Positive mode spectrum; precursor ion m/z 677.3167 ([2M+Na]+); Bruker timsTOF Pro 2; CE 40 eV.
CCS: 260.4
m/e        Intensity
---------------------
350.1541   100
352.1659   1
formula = C20H22FNO2
